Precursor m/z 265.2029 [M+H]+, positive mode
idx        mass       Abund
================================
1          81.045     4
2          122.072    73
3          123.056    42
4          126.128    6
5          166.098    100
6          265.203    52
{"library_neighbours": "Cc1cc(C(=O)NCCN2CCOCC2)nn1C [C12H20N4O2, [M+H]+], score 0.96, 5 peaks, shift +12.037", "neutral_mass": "264.1950", "formula": "C14H24N4O", "precursor_ion": "C14H25N4O+", "fragments": "166.098 C8H12N3O+, 126.128 C8H16N+, 123.056 C6H7N2O+, 122.072 C6H8N3+, 81.045 C4H5N2+", "rdbe": "5", "smiles": "Cn1nc(C(=O)NCCN2CCCC(C)C2)cc1C", "instrument": "Bruker timsTOF Pro 2", "collision_energy": "stepped 20/40/60 eV", "ccs": "165.7"}
